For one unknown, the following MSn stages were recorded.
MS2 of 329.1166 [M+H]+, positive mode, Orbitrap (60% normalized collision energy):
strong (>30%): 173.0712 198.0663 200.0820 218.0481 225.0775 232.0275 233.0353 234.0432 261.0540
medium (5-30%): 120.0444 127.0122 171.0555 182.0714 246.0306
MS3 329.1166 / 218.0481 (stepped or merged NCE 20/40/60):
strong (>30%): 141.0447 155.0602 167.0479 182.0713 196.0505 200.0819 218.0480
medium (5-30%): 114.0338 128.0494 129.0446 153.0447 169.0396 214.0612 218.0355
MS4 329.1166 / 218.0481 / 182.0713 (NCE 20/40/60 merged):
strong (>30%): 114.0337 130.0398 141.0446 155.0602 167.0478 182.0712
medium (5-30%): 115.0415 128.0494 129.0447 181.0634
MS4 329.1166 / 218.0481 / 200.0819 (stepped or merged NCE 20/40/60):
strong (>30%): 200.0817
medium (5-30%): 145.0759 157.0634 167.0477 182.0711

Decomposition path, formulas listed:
C17H18ClN4O+, minus C6H9NO gives C11H9ClN3+, minus ClH gives C11H8N3+
What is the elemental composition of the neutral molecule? C17H17ClN4O
Any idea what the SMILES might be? CN1C(=O)c2ccccc2N(C2CCCC2)c2nc(Cl)ncc21
